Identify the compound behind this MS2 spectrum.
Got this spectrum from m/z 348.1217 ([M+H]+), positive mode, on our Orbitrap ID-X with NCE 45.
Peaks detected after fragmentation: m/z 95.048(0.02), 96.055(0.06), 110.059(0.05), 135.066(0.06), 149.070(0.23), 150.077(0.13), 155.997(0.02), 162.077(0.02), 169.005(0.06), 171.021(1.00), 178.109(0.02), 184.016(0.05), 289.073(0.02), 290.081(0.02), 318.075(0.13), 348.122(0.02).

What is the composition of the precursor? C16H19ClN5O2+. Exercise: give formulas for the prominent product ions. 318.075 C14H13ClN5O2+, 184.016 C8H7ClNO2+, 171.021 C8H8ClO2+, 169.005 C8H6ClO2+, 150.077 C6H8N5+, 149.070 C6H7N5+, 135.066 C6H7N4+. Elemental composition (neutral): C16H18ClN5O2. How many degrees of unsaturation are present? 10. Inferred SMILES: CCOc1c(Cl)cc(CNc2ccc3nc(C)nn3n2)cc1OC.
